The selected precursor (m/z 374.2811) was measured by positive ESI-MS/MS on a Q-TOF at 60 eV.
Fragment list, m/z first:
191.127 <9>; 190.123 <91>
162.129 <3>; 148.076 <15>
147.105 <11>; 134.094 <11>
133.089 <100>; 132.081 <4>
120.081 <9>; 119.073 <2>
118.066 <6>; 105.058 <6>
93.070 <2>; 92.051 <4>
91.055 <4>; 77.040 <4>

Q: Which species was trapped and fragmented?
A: [M+H]+
Q: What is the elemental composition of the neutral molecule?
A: C22H35N3O2
Q: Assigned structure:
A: CCCN(CC)c1ccc(C(=O)N2CCN(CC3CCOCC3)CC2)cc1
